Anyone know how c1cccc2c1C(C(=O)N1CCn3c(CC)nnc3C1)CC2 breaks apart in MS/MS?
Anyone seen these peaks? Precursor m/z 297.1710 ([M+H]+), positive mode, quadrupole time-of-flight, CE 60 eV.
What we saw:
117.071 (999, C9H9+), 115.055 (823, C9H7+), 91.055 (350, C7H7+), 124.088 (129, C6H10N3+), 110.072 (62, C5H8N3+), 151.099 (36, C7H11N4+), 125.095 (25), 98.072 (23, C4H8N3+)
Collision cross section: 166.9
